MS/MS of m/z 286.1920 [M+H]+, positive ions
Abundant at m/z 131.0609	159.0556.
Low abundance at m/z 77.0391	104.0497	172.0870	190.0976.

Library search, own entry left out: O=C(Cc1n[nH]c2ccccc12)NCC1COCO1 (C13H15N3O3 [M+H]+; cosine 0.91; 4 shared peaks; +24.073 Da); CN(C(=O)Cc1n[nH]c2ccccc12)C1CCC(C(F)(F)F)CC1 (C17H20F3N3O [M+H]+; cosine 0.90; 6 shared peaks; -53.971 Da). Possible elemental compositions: C14H24FN3O2 (-1.9 ppm), C17H23N3O (+2.1 ppm), C10H20FN9 (+7.6 ppm); 11 CHNOPSFCl formulas within 10 ppm. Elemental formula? C17H23N3O. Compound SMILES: C(C(=O)N(C)C1CCCCCC1)c1n[nH]c2ccccc12. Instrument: Bruker timsTOF Pro 2. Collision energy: 40 eV. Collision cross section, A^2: 171.8.
